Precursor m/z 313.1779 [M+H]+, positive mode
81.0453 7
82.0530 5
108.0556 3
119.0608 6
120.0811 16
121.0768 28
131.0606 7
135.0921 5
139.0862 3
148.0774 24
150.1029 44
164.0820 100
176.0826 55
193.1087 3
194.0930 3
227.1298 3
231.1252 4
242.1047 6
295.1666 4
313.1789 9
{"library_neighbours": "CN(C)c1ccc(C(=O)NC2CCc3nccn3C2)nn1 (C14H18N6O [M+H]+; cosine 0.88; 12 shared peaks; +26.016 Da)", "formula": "C16H20N6O", "fragments": "176.0826 C9H10N3O+, 164.0820 C8H10N3O+, 150.1029 C8H12N3+, 131.0606 C8H7N2+, 121.0768 C7H9N2+", "rdbe": "10", "smiles": "C1C(NC(=O)c2ccc(N3CCCC3)nn2)CCc2nccn21", "instrument": "Bruker timsTOF Pro 2", "collision_energy": "40 eV", "ccs": "182.2"}
